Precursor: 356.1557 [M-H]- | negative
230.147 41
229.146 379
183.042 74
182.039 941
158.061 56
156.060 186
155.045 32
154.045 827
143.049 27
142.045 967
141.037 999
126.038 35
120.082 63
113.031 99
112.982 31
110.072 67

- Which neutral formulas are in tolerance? C18H23N5OS (+1.8 ppm), C10H27N7O3S2 (+3.6 ppm), C13H23F4N5S (+5.5 ppm), C16H33Cl2NOS (-8.4 ppm), C12H28N3O7P (-9.8 ppm); 53 CHNOPSFCl formulas within 10 ppm
- Formula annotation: C18H23N5OS
- Which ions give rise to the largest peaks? 182.039 C7H8N3OS-; 154.045 C6H8N3S-; 142.045 C5H8N3S-
- Resolved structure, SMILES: CCCc1nnc(SCC(=O)N(CCC#N)c2cc(C)cc(C)c2)[nH]1
- Instrument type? Bruker timsTOF Pro 2
- Collision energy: 40 eV
- Collision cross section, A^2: 187.4
